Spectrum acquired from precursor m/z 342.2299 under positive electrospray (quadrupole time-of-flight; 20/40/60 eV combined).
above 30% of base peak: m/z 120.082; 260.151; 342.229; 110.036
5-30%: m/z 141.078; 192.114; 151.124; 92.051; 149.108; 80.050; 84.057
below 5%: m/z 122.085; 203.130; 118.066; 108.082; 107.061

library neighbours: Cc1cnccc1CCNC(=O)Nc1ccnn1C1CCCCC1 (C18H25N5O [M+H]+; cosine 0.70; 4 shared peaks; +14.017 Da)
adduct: [M+H]+
formula: C19H27N5O
smiles: CCC(c1ccncc1)N(C)C(=O)Nc1ccnn1C1CCCCC1
name: 3-(1-cyclohexyl-1H-pyrazol-5-yl)-1-methyl-1-[1-(pyridin-4-yl)propyl]urea
